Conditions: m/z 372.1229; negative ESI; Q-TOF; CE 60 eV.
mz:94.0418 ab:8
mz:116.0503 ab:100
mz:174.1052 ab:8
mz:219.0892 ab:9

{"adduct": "[M+Cl]-", "neutral_mass": "337.1539", "formula": "C18H19N5O2", "smiles": "O=C(NC1CCOCC1Nc1ccncn1)c1cc2ccccn2c1"}
